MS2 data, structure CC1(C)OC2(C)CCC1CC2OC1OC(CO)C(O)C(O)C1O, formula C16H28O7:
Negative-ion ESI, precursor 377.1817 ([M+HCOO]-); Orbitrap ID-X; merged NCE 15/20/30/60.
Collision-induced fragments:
44.9978/100 CHO2-
59.0135/2 C2H3O2-
207.0656/2 C11H11O4-
249.0757/2
293.0655/6
331.1745/7 C16H27O7-
377.1802/52
